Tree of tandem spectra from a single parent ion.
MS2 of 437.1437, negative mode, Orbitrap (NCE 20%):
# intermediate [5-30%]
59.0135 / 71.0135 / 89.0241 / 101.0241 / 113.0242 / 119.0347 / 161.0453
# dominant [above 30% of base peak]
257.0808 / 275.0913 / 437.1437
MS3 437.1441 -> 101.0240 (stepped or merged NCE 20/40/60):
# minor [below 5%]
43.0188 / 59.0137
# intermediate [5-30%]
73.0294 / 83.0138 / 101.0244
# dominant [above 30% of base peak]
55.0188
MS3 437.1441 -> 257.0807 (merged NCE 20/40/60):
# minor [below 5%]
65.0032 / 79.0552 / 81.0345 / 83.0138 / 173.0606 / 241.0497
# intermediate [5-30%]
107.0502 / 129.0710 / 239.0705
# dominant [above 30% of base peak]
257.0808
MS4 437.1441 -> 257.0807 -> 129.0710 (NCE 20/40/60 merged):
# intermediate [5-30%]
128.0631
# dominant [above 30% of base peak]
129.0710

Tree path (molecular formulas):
C21H25O10- -(C17H20O7)-> C4H5O3-
C21H25O10- -(C6H12O6)-> C15H13O4- -(C5H4O4)-> C10H9-
Which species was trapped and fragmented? [M-H]-. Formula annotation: C21H26O10. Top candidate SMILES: Cc1cc(=O)c2c(O)c3c(cc2o1)OC(C(C)(C)OC1OC(CO)C(O)C(O)C1O)C3. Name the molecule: Monnieriside g. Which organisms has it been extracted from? Cnidium monnieri.
